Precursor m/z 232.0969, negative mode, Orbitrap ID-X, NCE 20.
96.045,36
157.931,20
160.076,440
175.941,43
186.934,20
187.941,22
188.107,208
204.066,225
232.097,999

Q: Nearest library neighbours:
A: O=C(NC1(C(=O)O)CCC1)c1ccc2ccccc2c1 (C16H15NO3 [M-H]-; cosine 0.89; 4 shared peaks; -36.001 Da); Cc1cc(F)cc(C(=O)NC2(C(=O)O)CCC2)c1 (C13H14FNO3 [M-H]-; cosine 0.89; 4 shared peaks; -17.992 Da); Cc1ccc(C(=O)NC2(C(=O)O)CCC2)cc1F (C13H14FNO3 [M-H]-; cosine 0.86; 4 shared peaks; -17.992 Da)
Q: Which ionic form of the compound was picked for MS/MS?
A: [M-H]-
Q: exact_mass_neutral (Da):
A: 233.1052
Q: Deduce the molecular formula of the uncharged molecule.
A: C13H15NO3
Q: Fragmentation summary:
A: 204.066 C11H10NO3-; 188.107 C12H14NO-; 160.076 C10H10NO-; 96.045 C5H6NO-
Q: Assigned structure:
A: Cc1cccc(C(=O)NC2(C(=O)O)CCC2)c1
